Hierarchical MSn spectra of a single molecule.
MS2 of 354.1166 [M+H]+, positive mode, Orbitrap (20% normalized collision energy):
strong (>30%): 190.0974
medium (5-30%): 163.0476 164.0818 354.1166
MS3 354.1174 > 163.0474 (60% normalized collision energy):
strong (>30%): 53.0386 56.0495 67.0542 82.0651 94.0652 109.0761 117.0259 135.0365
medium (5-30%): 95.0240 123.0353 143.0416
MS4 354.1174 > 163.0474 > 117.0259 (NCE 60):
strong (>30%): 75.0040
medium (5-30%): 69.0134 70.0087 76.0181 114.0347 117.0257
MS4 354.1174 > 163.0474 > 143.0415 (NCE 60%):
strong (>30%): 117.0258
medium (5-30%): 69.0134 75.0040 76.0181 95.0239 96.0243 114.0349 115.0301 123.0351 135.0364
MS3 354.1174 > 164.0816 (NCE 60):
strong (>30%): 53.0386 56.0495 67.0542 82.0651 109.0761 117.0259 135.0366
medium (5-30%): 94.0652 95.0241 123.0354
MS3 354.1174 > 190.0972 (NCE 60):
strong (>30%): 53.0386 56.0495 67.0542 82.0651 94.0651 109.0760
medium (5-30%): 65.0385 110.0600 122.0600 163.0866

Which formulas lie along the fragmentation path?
C15H15F3N5O2+ -(C9H9N3O2)-> C6H6F3N2+ -(C2H3F)-> C4H3F2N2+
C15H15F3N5O2+ -(C9H9N3O2)-> C6H6F3N2+ -(FH)-> C6H5F2N2+
C15H15F3N5O2+ -(C7H5F3N2O)-> C8H10N3O+
C15H15F3N5O2+ -(C5H3F3N2O)-> C10H12N3O+
Empirical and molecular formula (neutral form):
C15H14F3N5O2
SMILES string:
Cn1c(C)ccc(-c2noc(C(C)n3ccc(C(F)(F)F)n3)n2)c1=O
